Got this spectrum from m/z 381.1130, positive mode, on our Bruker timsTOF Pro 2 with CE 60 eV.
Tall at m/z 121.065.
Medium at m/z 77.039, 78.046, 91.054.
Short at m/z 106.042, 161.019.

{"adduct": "[M+H]+", "neutral_mass": "380.1055", "precursor_ion": "C18H17N6O2S+", "fragments": "121.065 C8H9O+, 91.054 C7H7+, 77.039 C6H5+", "diagnostic_ions": "121.065 = methoxybenzyl; 91.054 = benzyl/tropylium; 77.039 = phenyl", "formula": "C18H16N6O2S", "groups": "amide; methoxy; thioether; benzene ring; pyrimidine", "smiles": "n1c(SCC(=O)NCc2ccc(OC)cc2)n2nnnc2c2ccccc12"}
